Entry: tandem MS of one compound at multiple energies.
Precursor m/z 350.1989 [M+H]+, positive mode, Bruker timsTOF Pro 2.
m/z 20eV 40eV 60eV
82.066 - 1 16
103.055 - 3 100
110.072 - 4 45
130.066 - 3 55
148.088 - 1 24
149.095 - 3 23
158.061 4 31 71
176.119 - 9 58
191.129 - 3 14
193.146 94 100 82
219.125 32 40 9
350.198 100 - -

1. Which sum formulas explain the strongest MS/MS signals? 219.125 C11H15N4O+, 193.146 C10H17N4+, 191.129 C10H15N4+, 176.119 C10H14N3+, 158.061 C10H8NO+, 148.088 C8H10N3+, 130.066 C9H8N+, 110.072 C5H8N3+
2. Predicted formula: C20H23N5O
3. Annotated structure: n1nc2n(c1C1CCN(C(=O)c3cc4cc(C)ccc4[nH]3)CC1)CCC2
